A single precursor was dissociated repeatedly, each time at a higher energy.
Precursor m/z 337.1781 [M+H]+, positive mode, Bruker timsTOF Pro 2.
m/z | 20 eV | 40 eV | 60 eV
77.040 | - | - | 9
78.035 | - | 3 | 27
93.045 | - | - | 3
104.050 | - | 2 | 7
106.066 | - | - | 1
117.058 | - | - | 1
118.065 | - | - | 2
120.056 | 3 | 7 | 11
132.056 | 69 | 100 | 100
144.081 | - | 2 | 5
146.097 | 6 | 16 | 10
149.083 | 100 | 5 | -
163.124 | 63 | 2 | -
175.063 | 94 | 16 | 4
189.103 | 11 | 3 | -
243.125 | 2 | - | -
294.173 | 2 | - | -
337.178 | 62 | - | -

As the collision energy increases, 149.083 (C7H9N4+) gives way to 132.056 (C7H6N3+) as the dominant ion.
1. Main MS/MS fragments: 189.103 C11H13N2O+, 175.063 C8H7N4O+, 163.124 C10H15N2+, 149.083 C7H9N4+, 146.097 C10H12N+, 132.056 C7H6N3+, 120.056 C6H6N3+, 78.035 C5H4N+
2. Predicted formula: C18H20N6O
3. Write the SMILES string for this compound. O=C(NCc1nnc2ccccn12)NC1CCN(c2ccccc2)C1
